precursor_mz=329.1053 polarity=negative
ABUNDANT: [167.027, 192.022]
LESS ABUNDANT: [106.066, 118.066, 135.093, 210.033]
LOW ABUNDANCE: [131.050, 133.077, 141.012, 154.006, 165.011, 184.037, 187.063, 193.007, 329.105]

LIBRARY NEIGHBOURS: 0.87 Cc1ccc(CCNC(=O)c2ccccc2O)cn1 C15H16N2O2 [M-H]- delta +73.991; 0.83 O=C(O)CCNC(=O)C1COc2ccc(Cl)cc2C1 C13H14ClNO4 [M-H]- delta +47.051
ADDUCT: [M-H]-
NEUTRAL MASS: 330.1135
FORMULA: C18H19ClN2O2
FRAGMENTS: 210.033 C10H9ClNO2-; 192.022 C10H7ClNO-; 167.027 C9H8ClO-; 135.093 C8H11N2-; 118.066 C8H8N-; 106.066 C7H8N-
SMILES: c12ccc(Cl)cc1CC(C(=O)N1CCCC1c1ccc[nH]1)CO2
INSTRUMENT: Bruker timsTOF Pro 2
COLLISION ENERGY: 40 eV
CCS: 173.8
